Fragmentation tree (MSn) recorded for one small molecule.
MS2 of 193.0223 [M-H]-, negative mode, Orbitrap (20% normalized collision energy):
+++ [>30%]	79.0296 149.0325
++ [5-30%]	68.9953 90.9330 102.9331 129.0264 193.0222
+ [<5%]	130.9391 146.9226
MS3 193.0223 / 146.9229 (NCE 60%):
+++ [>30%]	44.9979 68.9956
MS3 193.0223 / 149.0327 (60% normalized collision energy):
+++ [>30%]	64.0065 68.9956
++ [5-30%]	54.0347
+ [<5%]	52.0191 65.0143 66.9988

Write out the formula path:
C6H4F3N2O2-, minus CO2 gives C5H4F3N2-
Question: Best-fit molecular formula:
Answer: C6H5F3N2O2
Question: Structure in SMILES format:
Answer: Cn1nc(C(F)(F)F)cc1C(=O)O
